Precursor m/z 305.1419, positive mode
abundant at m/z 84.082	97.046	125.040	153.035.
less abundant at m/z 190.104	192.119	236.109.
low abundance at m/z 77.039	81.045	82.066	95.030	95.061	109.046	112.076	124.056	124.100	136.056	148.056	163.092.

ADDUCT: [M+H]+
NEUTRAL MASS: 304.1336
CANDIDATE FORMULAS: C14H24O5S (+0.6 ppm), C15H17FN4O2 (+3.5 ppm), C11H22F2O7 (+4.2 ppm); 35 CHNOPSFCl formulas within 10 ppm
FORMULA: C15H17FN4O2
DIAGNOSTIC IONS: 109.046 = fluorobenzyl; 84.082 = tetrahydropyridinium (piperidine type)
SMILES: O=C(O)C(c1ccc(F)cc1)N1CCCC(n2ccnn2)C1
INSTRUMENT: Bruker timsTOF Pro 2
COLLISION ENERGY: 40 eV
CCS: 165.9
